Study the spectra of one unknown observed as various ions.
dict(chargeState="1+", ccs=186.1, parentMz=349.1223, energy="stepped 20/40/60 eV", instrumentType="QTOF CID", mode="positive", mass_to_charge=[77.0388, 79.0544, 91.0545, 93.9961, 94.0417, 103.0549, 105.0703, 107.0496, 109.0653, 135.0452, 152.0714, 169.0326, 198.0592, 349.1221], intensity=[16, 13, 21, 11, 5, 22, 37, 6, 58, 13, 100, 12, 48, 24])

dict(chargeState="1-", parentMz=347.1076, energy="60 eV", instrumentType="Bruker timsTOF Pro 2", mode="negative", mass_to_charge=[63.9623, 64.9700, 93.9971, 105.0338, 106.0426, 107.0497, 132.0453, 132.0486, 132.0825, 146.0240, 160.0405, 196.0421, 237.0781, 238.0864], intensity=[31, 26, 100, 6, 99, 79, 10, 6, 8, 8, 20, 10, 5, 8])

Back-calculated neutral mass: 348.1150 from 349.1223 as [M+H]+; 348.1149 from 347.1076 as [M-H]-.
Which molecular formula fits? C17H20N2O4S. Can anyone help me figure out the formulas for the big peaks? from the [M-H]- precursor, 107.0497 C7H7O-; 106.0426 C7H6O-; 93.9971 CH4NO2S-; 64.9700 HO2S-; 63.9623 O2S-. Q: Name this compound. 3-hydroxy-4-methyl-N-{1-[3-(methylsulfamoyl)phenyl]ethyl}benzamide. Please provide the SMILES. CNS(=O)(=O)c1cccc(C(C)NC(=O)c2ccc(C)c(O)c2)c1.
